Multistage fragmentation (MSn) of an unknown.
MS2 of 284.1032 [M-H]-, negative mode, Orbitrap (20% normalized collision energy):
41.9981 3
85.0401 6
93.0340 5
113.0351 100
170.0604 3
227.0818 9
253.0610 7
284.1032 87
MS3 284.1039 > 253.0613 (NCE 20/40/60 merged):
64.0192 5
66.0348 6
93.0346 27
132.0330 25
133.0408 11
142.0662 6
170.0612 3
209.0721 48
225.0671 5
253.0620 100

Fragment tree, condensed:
C15H14N3O3- -(CH5N)-> C14H9N2O3-
Neutral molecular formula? C15H15N3O3
Identify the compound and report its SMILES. n1ccc(C(=O)NCC(=O)NC)cc1Oc1ccccc1
